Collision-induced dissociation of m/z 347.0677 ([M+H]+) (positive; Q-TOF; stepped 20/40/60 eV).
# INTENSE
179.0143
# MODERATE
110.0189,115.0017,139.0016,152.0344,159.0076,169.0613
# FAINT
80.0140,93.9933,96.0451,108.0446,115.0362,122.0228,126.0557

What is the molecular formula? C14H13F3N2O3S. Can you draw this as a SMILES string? CC(NC(=O)c1noc2c1COCC2)c1csc(C(F)(F)F)c1.
